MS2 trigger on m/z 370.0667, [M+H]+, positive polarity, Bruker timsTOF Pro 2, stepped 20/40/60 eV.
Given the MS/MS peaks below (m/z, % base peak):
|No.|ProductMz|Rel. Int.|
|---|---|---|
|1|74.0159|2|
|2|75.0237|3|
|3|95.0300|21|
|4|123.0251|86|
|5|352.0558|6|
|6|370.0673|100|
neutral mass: 369.0583
precursor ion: C18H13FN3O3S+
fragments: 352.0558 C18H11FN3O2S+; 123.0251 C7H4FO+; 95.0300 C6H4F+
neutral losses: H2O (water) to 352.0558
formula: C18H12FN3O3S
rdbe: 14
groups: amide; lactam; benzene ring; thiazole; aryl fluoride
name: 2-fluoro-N-[4-(3-oxo-3,4-dihydro-2H-1,4-benzoxazin-6-yl)-1,3-thiazol-2-yl]benzamide
smiles: O=C1COc2ccc(-c3csc(NC(=O)c4ccccc4F)n3)cc2N1
